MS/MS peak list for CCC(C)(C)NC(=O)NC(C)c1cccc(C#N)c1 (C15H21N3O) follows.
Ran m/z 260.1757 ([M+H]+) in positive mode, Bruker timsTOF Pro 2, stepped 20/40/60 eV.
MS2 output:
major (over 30%): 103.0545 130.0654 190.0979
moderate (5 to 30%): 77.0388 260.1756
minor (up to 5%): 61.0397 128.0498
CCS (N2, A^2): 164.7
